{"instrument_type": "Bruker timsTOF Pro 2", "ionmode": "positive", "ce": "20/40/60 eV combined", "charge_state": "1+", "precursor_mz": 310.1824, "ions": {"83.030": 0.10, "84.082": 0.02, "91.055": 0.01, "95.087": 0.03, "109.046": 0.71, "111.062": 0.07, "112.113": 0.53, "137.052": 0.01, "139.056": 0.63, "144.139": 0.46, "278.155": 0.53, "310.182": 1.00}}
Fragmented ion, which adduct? [M+H]+. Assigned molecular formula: C17H24FNO3. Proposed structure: COCC1CCCCN(C(=O)Cc2cc(F)ccc2OC)C1. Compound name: 2-(5-fluoro-2-methoxyphenyl)-1-[3-(methoxymethyl)azepan-1-yl]ethan-1-one.
